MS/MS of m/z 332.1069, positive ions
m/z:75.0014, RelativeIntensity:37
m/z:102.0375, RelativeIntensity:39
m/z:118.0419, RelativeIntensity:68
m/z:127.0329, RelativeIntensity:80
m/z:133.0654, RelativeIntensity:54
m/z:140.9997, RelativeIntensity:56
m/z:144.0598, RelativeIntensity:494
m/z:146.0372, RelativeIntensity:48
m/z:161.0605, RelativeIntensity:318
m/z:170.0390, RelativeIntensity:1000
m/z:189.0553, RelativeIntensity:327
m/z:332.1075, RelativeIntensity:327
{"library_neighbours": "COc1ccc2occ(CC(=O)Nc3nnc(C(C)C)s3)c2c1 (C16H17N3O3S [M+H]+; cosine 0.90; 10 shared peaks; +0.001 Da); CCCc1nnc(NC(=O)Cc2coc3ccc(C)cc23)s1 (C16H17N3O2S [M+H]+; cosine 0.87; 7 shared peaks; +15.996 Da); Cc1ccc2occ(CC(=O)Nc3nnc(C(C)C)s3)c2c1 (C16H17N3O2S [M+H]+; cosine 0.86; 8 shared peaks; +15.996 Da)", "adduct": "[M+H]+", "neutral_mass": "331.0991", "formula": "C16H17N3O3S", "smiles": "o1cc(CC(=O)Nc2nnc(CCC)s2)c2cc(OC)ccc12", "instrument": "Bruker timsTOF Pro 2", "collision_energy": "20/40/60 eV combined", "ccs": "180.4"}
